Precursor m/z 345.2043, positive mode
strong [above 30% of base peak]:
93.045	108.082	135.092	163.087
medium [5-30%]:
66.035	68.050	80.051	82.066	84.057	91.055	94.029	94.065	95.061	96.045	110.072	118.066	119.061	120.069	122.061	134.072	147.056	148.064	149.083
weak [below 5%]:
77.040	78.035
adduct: [M+H]+
formula: C17H24N6O2
smiles: COC1CC(c2nc(C)n[nH]2)N(C(=O)c2cnc(C(C)C)nc2C)C1
instrument: Bruker timsTOF Pro 2
collision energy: 60 eV
ccs: 182.8
